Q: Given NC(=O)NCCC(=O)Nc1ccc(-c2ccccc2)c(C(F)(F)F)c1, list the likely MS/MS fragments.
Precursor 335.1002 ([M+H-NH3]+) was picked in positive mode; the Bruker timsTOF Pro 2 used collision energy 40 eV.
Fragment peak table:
70.0292 502 C3H4NO+
98.0250 261 C4H4NO2+
167.0743 24
169.0904 115
198.0727 178 C10H10F2NO+
201.0497 165 C13H7F2+
209.0581 138
216.0670 29
218.0793 65 C10H11F3NO+
224.0537 28
236.0685 999 C13H9F3N+
237.0778 40
238.0841 761 C13H11F3N+
250.0847 28 C14H11F3N+
264.1017 37
274.0831 40 C16H11F3N+
Ion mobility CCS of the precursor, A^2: 180.6
